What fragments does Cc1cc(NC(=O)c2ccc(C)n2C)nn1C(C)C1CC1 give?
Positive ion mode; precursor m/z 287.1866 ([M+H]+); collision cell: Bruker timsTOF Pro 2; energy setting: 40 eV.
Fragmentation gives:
s (over 30%): 96.081 [C6H10N+] 122.060 [C7H8NO+] | m (5 to 30%): 69.070 [C5H9+] 80.050 [C5H6N+] 81.057 [C5H7N+] 124.051 [C5H6N3O+] 201.114 [C11H13N4+] 269.176 [C16H21N4+]
